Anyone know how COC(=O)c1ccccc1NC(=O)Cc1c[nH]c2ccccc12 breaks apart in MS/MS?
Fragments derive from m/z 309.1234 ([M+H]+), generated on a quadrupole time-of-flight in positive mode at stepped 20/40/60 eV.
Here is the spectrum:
{"mass_to_charge": [77.0386, 103.0545, 120.0449, 130.0655, 152.0714, 277.0974], "I": [4, 6, 10, 100, 4, 5], "label": ["C6H5+", "", "C7H6NO+", "C9H8N+", "C8H10NO2+", "C17H13N2O2+"]}
Collision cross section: 172.6
